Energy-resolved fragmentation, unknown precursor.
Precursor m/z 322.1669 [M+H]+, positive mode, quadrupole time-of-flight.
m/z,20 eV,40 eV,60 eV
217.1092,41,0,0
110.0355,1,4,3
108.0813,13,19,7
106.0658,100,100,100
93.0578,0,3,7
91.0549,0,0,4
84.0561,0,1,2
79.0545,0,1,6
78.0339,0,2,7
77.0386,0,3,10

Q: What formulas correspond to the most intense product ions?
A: 217.1092 C11H13N4O+, 108.0813 C7H10N+, 106.0658 C7H8N+
Q: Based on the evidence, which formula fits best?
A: C18H19N5O
Q: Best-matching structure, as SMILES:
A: Cc1ccc(NC(=O)Nc2ccn(CCc3ccncc3)n2)cc1
